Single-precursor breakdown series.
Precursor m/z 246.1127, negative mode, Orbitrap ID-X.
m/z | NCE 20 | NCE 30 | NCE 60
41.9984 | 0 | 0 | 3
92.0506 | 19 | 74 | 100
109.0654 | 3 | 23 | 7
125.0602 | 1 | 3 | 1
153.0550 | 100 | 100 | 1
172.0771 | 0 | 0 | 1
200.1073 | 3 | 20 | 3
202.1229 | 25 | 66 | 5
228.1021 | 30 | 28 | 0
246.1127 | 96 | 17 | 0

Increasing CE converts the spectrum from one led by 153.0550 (C8H9O3-) to one led by 92.0506 (C6H6N-).
adduct: [M-H]-
fragments: 228.1021 C14H14NO2-, 202.1229 C13H16NO-, 200.1073 C13H14NO-, 153.0550 C8H9O3-, 109.0654 C7H9O-, 92.0506 C6H6N-
formula: C14H17NO3
smiles: c1cccc(NC(=O)C2CCCCC2C(=O)O)c1
